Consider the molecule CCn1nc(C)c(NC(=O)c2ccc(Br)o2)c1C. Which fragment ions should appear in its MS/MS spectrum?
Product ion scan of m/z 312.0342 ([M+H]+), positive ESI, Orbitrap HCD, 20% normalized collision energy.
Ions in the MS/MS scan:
312.034 100
138.102 9
123.091 4
